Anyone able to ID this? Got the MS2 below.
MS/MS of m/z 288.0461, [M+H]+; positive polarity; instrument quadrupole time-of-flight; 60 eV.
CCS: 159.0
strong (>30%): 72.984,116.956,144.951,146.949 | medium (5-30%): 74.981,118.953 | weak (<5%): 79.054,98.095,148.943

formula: C12H14ClNO3S
groups: carboxylic acid; amide; piperidine; thiophene; aryl chloride
name: 1-(5-chlorothiophene-2-carbonyl)-6-methylpiperidine-3-carboxylic acid
smiles: CC1CCC(C(=O)O)CN1C(=O)c1ccc(Cl)s1
